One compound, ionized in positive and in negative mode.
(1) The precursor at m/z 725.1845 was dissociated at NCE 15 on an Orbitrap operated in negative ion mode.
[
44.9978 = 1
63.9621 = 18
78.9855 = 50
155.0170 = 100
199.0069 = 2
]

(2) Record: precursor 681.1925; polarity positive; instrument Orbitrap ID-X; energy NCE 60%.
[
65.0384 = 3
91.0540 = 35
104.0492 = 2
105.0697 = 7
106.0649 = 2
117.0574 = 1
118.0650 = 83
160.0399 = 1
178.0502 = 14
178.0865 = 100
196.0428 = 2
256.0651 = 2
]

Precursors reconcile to 680.1863 from 725.1845 as [M+HCOO]-, 680.1852 from 681.1925 as [M+H]+.
Question: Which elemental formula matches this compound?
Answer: C34H36N2O9S2
Question: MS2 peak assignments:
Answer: from the [M+HCOO]- precursor, 155.0170 C7H7O2S-; 78.9855 CH3O2S-; 63.9621 O2S-
Question: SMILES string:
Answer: C(c1ccc(N(CC(=O)OC)S(C)(=O)=O)cc1)N(c1ccc(OCc2ccc(C)cc2)c(C(=O)OC)c1)S(=O)(=O)Cc1ccccc1
Question: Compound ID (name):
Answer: PTP1B-IN-2
